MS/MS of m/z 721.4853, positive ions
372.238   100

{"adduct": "[2M+Na]+", "formula": "C18H31N5O2", "fragments": "372.238 C18H31N5NaO2+", "instrument": "Bruker timsTOF Pro 2", "collision_energy": "40 eV", "ccs": "270.8"}
